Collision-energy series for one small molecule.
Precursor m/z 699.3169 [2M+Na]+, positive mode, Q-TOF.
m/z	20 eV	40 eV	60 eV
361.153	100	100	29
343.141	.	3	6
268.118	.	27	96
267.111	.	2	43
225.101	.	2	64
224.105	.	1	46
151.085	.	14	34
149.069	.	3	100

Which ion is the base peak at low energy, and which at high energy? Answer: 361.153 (C20H22N2NaO3+) and 149.069 (C6H10N2NaO+), respectively.
formula: C20H22N2O3
smiles: NC(=O)C1CCCN(C(=O)C(Oc2ccccc2)c2ccccc2)C1
